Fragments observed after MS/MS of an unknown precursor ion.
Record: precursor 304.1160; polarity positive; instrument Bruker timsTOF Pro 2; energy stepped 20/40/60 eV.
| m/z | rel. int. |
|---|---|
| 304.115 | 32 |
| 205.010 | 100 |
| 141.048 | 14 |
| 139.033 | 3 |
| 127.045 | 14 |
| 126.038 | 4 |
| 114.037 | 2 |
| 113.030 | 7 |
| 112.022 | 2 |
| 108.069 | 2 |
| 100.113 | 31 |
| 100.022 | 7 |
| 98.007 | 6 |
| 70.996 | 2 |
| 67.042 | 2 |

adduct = [M+H]+
formula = C12H21N3O2S2
smiles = Cc1nc(C)c(CNS(=O)(=O)N2CCC(C)CC2)s1
